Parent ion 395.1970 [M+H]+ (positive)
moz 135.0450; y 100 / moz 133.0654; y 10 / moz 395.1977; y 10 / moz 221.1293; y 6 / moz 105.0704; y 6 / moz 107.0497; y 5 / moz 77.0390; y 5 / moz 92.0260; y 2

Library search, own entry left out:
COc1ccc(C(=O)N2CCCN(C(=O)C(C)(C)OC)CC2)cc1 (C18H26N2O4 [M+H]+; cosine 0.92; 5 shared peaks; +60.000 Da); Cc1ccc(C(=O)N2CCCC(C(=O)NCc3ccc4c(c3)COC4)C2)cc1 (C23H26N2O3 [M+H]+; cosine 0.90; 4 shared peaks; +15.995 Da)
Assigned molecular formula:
C23H26N2O4
Exercise: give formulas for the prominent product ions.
221.1293 C12H17N2O2+, 135.0450 C8H7O2+, 133.0654 C9H9O+, 107.0497 C7H7O+, 105.0704 C8H9+
What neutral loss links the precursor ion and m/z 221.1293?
C11H10O2
Fingerprint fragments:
135.0450 = methylenedioxybenzyl or methoxybenzoyl; 77.0390 = phenyl
Give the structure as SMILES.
COc1ccc(C(=O)N2CCN(C(=O)CC3CCOc4ccccc43)CC2)cc1
Which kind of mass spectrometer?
Bruker timsTOF Pro 2
Energy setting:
20/40/60 eV combined
CCS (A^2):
194.1
